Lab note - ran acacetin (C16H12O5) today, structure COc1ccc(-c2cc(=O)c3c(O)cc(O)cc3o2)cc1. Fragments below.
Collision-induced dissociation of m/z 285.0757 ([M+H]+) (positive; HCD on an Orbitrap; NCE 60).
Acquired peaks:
mass/charge	I (%)	label
285.0765	5	C16H13O5+
270.0530	12	C15H10O5+
242.0579	100	C14H10O4+
153.0185	13	C7H5O4+
133.0650	5
